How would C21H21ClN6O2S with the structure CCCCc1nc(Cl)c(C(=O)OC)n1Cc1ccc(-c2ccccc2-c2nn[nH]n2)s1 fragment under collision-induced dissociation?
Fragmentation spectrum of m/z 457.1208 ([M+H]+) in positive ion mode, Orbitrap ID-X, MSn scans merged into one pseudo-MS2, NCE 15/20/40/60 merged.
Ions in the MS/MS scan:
94.0650,136;115.0542,109;
139.0542,120;152.0620,183;
157.0526,163 (C7H10ClN2+);169.0759,280;
184.0340,706;196.0215,78;
203.0580,1000 (C8H12ClN2O2+);213.0481,581 (C12H9N2S+);
217.0738,764 (C9H14ClN2O2+);241.0541,958 (C12H9N4S+)
